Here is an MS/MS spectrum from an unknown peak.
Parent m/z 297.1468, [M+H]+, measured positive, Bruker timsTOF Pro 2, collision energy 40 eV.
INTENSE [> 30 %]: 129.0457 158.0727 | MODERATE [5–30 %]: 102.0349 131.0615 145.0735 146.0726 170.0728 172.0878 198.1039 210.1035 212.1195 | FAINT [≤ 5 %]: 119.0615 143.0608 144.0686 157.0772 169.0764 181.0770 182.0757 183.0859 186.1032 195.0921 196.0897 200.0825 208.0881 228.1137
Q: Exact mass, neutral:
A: 296.1386
Q: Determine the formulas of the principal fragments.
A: 212.1195 C13H14N3+; 210.1035 C13H12N3+; 158.0727 C9H8N3+; 131.0615 C8H7N2+; 129.0457 C8H5N2+
Q: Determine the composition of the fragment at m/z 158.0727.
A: C9H8N3+
Q: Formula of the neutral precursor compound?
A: C15H16N6O
Q: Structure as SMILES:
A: OC1(Cn2ccnn2)CCN(c2cnc3ccccc3n2)C1
